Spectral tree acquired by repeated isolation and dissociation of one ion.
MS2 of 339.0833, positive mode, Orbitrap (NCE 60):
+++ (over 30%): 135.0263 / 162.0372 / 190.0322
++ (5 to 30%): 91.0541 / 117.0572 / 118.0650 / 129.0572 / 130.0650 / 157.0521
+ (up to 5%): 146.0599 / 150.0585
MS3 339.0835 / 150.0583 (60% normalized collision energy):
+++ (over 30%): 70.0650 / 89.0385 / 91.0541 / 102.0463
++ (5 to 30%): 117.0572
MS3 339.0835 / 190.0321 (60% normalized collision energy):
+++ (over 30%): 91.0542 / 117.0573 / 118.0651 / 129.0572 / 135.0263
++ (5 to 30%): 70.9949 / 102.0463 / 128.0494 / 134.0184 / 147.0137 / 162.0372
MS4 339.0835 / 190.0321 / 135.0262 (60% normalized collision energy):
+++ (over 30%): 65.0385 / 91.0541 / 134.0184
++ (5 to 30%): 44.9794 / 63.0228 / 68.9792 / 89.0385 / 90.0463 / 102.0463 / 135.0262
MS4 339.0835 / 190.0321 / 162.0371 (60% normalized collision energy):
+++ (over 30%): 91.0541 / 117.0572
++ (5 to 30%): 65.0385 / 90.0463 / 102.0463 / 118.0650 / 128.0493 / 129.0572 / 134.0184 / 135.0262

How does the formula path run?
C15H19N2O3S2+, minus C10H7NOS gives C5H12NO2S+
C15H19N2O3S2+, minus C5H11NO2S gives C10H8NOS+, minus C2HNO gives C8H7S+
C15H19N2O3S2+, minus C5H11NO2S gives C10H8NOS+, minus CO gives C9H8NS+
ADDUCT	[M+H]+
FORMULA	C15H18N2O3S2
SMILES	Cc1ccc(-c2c[nH]cc2C(=O)N2CCC(S(C)(=O)=O)C2)s1
